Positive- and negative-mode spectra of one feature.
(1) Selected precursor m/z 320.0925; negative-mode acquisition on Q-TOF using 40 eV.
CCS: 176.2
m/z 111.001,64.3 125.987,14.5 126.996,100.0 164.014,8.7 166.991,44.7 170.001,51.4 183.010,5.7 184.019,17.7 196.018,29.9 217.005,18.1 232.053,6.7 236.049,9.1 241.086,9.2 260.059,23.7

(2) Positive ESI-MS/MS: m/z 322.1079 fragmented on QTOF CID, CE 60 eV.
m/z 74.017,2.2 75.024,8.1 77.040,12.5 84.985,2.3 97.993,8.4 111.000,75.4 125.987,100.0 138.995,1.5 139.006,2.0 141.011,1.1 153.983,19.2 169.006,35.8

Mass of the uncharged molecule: 321.0998 from 320.0925 as [M-H]-, 321.1006 from 322.1079 as [M+H]+.
{"formula": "C14H16ClN5O2", "fragments": "from the [M+H]+ precursor, 169.006 C8H6ClO2+; 111.000 C6H4Cl+; 97.993 C5H3Cl+; 77.040 C6H5+; 75.024 C6H3+", "smiles": "O(C)c1ccc(Cl)cc1C(=O)N1CCCC(c2nnn[nH]2)C1", "name": "1-(5-chloro-2-methoxybenzoyl)-3-(1H-1,2,3,4-tetrazol-5-yl)piperidine"}
